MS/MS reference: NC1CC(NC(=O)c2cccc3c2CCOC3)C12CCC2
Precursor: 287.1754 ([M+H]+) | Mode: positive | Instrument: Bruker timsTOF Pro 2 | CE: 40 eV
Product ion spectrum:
peak_list:
  - [77.0399, 4, "C6H5+"]
  - [103.0551, 45, "C8H7+"]
  - [105.0710, 15, "C8H9+"]
  - [131.0500, 11, "C9H7O+"]
  - [133.0657, 11, "C9H9O+"]
  - [161.0603, 100, "C10H9O2+"]
CCS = 174.6
